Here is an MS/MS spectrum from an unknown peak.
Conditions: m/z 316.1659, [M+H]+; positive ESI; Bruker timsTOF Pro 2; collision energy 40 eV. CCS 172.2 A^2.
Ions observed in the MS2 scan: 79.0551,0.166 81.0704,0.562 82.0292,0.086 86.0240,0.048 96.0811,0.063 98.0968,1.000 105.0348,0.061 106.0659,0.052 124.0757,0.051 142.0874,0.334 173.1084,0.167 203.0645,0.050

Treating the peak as [M+H]+ leaves a neutral of 316.1659 - 1.0073 = 315.1586 Da.
formula_candidates=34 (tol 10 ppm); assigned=C17H21N3O3; error=+1.1 ppm; rdbe=9
Interpretation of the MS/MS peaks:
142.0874 C7H12NO2+, loss of C10H10N2O
124.0757 C7H10NO+, loss of C10H12N2O2
106.0659 C7H8N+, loss of C10H14N2O3
105.0348 C7H5O+, loss of C10H17N3O2
98.0968 C6H12N+, loss of C11H10N2O3
96.0811 C6H10N+, loss of C11H12N2O3
82.0292 C4H4NO+, loss of C13H18N2O2
81.0704 C6H9+, loss of C11H13N3O3
79.0551 C6H7+, loss of C11H15N3O3
Substructure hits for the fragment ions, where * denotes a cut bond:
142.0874 *C(=O)N1CC(C)CC(O)C1
124.0757 *C(=O)N1CC(*)CC(C)C1
98.0968 *C1CC(C)CN(*)C1
96.0811 *C1CC(C)CN(*)C1
Confirmed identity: rac-(3R,5S)-3-hydroxy-5-methyl-N-(3-methyl-5-phenyl-1,2-oxazol-4-yl)piperidine-1-carboxamide, C17H21N3O3, Cc1noc(-c2ccccc2)c1NC(=O)N1CC(C)CC(O)C1
